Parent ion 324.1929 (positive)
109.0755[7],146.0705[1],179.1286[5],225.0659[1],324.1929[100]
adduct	[M+H]+
neutral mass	323.1858
formula	C17H21N7
fragments	179.1286 C9H15N4+
groups	nitrile; pyridine; piperazine; pyrimidine
smiles	c1cc(C#N)cc(N2CCN(c3nc(C)cc(NCC)n3)CC2)n1
instrument	Orbitrap ID-X
collision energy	20% (normalized)
